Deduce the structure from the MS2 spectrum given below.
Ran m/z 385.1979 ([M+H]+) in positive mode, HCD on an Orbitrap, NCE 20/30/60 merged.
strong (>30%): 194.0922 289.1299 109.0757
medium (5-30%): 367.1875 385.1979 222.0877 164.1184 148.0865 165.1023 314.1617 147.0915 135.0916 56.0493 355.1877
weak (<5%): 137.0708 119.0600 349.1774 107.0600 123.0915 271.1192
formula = C19H24N6O3
rdbe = 11
groups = amide, lactam, aniline nitrogen, pyridine, piperazine, pyrazole
smiles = n1cc(C2OCCC2NC(=O)c2cc(N3CCNC(=O)C3)ccn2)c(C)n1C
